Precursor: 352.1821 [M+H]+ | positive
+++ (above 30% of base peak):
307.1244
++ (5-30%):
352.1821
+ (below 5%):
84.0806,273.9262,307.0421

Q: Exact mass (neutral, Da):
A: 351.1747
Q: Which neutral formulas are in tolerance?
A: C21H22FN3O (+0.4 ppm), C16H22F5N3 (+4.1 ppm), C13H29N5O2S2 (-4.1 ppm); 22 CHNOPSFCl formulas within 5 ppm
Q: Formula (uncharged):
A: C21H22FN3O
Q: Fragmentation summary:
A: 307.1244 C19H16FN2O+
Q: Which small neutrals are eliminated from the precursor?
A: C2H7N (dimethylamine or ethylamine) to 307.1244
Q: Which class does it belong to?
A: Carbazoles
Q: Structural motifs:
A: amide; tertiary amine; benzene ring; indole; aryl fluoride
Q: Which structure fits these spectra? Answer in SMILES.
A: CN(C)C1CCc2[nH]c3ccc(NC(=O)c4ccc(F)cc4)cc3c2C1
Q: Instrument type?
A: Orbitrap ID-X
Q: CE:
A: 20% (normalized)
